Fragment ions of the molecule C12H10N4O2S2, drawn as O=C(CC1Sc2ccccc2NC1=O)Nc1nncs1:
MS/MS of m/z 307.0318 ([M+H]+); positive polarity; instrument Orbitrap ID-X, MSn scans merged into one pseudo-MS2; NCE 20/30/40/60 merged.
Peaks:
136.0214:100[C7H6NS+] 164.0164:84[C8H6NOS+] 206.0270:77[C10H8NO2S+] 102.0118:51[C2H4N3S+] 109.0105:43[C6H5S+] 188.0164:19[C10H6NOS+] 65.0385:17 43.0291:17
